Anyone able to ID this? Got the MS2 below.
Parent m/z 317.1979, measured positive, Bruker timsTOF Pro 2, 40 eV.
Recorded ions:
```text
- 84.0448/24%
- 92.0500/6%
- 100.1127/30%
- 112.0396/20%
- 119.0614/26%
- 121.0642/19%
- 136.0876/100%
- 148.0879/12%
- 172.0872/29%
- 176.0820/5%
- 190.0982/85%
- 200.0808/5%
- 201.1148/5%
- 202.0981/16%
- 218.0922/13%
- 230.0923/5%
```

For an [M+H]+ ion, the uncharged species has mass 317.1979 - 1.0073 = 316.1906 Da.
10 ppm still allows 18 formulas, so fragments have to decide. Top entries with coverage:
C17H24N4O2 +2.2 ppm, 93%
C10H21FN10O +7.1 ppm, 93%
C15H23F3N4 +9.9 ppm, 79%
Result: C17H24N4O2 (+2.2 ppm, RDBE 8). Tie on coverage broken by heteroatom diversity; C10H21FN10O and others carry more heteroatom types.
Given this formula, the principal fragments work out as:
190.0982 C10H12N3O+, loss of C7H13NO
172.0872 C10H10N3+, loss of C7H15NO2
136.0876 C7H10N3+, loss of C10H15NO2
119.0614 C7H7N2+, loss of C10H18N2O2
112.0396 C5H6NO2+, loss of C12H19N3
100.1127 C6H14N+, loss of C11H11N3O2
84.0448 C4H6NO+, loss of C13H19N3O
Observed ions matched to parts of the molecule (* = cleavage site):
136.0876 *Nc1nccnc1C1CC1
119.0614 *c1nccnc1C1CC1
112.0396 *C(=O)C1CC(=O)N(*)C1
100.1127 *CN(*)C(CC)CC
The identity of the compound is CCC(CC)N1CC(C(=O)Nc2nccnc2C2CC2)CC1=O, formula C17H24N4O2.
